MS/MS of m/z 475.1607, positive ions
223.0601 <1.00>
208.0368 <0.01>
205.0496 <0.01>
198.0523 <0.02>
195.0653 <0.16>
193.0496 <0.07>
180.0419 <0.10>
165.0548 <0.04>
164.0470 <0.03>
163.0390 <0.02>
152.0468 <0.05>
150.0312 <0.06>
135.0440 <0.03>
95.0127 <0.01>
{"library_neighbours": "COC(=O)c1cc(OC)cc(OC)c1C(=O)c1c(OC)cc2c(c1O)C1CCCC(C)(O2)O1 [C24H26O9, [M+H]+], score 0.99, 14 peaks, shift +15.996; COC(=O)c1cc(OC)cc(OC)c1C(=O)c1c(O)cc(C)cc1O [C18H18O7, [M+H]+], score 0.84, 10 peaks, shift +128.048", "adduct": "[M+H]+", "formula": "C24H26O10", "smiles": "COC(=O)c1cc(OC)cc(OC)c1C(=O)c1c(OC)cc2c(c1O)C1CCC(O)C(C)(O2)O1", "instrument": "Orbitrap ID-X", "collision_energy": "NCE 60"}
